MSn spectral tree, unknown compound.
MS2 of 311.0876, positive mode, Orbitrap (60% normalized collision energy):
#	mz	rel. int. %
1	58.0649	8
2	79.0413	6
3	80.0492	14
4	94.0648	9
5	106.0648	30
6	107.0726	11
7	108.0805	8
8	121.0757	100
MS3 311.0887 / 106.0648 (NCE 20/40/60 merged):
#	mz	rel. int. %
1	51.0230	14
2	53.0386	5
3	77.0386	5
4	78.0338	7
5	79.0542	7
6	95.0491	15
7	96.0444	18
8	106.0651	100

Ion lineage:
C14H19N2O2S2+, minus C7H11NO2S2 gives C7H8N+
- What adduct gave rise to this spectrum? [M+H]+
- What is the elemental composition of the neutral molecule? C14H18N2O2S2
- Structure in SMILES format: c1ccncc1C(C)N(C)S(=O)(=O)c1cc(C)c(C)s1
